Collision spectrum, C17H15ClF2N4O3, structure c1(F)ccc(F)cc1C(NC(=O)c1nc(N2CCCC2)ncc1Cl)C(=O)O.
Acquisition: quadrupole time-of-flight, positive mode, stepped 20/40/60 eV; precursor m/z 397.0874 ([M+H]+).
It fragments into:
(397.088, 100) "C17H16ClF2N4O3+"; (182.049, 96); (140.002, 46); (87.996, 11); (184.064, 11); (112.991, 9); (351.083, 8) "C16H14ClF2N4O+"; (128.002, 8); (127.036, 5) "C7H5F2+"; (153.021, 4); (143.031, 4) "C7H5F2O+"; (115.036, 4) "C6H5F2+"
